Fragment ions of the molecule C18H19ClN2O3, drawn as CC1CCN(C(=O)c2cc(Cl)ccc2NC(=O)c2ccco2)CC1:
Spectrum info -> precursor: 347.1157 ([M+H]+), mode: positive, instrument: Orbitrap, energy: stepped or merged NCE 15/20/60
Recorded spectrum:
(100.1117, 1.000) C6H14N+
(179.9849, 0.551) C8H3ClNO2+
(248.0110, 0.387) C12H7ClNO3+
(95.0127, 0.077) C5H3O2+
(123.9949, 0.044) C6H3ClN+
(197.9955, 0.028)
